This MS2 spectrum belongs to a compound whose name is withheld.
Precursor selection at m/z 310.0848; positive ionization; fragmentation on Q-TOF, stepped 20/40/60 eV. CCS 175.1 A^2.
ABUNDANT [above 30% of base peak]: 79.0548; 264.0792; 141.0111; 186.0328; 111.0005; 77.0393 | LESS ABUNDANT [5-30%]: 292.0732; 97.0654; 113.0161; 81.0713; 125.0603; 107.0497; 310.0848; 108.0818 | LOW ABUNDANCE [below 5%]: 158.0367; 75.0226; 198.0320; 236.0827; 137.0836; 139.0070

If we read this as [M+H]+, the neutral should be 310.0848 - 1.0073 = 309.0775 Da.
Only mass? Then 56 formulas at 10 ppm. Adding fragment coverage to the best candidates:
C11H17FNO6P -0.7 ppm, 100%
C15H16ClNO4 +2.4 ppm, 100%
C14H16NO5P +3.0 ppm, 100%
C13H12FN3O5 +4.6 ppm, 100%
Fragments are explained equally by C15H16ClNO4 and C14H16NO5P; identified formula C15H16ClNO4 (+2.4 ppm, RDBE 8).
Explaining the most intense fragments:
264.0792 C14H15ClNO2+, loss of formic acid (or H2O + CO) (CH2O2)
141.0111 C7H6ClO+, loss of C8H11NO3
111.0005 C6H4Cl+, loss of C9H13NO4
79.0548 C6H7+, loss of C9H10ClNO4
77.0393 C6H5+, loss of C9H12ClNO4; phenyl
These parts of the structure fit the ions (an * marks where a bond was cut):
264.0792 *C1CC(NC(=O)COc2ccc(Cl)cc2)C2CC12
141.0111 *COc1ccc(Cl)cc1
111.0005 *c1ccc(Cl)cc1
79.0548 *C1CC(*)C2CC12
The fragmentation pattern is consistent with O=C(COc1ccc(Cl)cc1)NC1CC(C(=O)O)C2CC12, formula C15H16ClNO4.
